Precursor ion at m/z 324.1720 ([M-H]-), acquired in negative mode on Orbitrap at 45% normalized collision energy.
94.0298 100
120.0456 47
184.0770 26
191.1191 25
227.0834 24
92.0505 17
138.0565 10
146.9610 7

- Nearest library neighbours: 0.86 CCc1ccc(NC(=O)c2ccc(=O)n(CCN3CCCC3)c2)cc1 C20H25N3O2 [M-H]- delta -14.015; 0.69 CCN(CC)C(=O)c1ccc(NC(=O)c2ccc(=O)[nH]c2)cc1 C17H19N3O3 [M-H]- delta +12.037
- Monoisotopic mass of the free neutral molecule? 325.1790
- Which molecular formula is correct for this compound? C19H23N3O2
- Give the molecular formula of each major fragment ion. 227.0834 C13H11N2O2-; 191.1191 C11H15N2O-; 138.0565 C7H8NO2-; 120.0456 C7H6NO-; 94.0298 C5H4NO-; 92.0505 C6H6N-
- What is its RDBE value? 10
- Detected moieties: amide; tertiary amine; benzene ring; pyridine; pyrrolidine
- SMILES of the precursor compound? O=C(NCc1ccccc1)c1ccc(=O)n(CCN2CCCC2)c1
- Putative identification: N-BENZYL-6-OXO-1-[2-(PYRROLIDIN-1-YL)ETHYL]-1,6-DIHYDROPYRIDINE-3-CARBOXAMIDE
